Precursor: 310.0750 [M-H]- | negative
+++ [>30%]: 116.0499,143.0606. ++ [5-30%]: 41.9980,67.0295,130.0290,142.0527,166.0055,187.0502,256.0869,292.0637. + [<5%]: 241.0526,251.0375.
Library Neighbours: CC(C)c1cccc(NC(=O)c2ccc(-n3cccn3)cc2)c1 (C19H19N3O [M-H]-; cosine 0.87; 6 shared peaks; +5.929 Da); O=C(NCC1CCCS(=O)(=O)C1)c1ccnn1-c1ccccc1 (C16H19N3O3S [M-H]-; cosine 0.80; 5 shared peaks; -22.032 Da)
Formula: C17H14ClN3O
Fragments: 292.0637 C17H11ClN3-; 256.0869 C17H10N3-; 166.0055 C8H5ClNO-; 143.0606 C9H7N2-; 142.0527 C9H6N2-; 116.0499 C8H6N-; 67.0295 C3H3N2-; 41.9980 CNO-
Diagnostic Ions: 41.9980 = cyanate
Smiles: Cc1c(Cl)cccc1NC(=O)c1ccc(-n2cccn2)cc1
Name: N-(3-chloro-2-methylphenyl)-4-(1H-pyrazol-1-yl)benzamide
Instrument: Orbitrap ID-X
Collision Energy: NCE 60
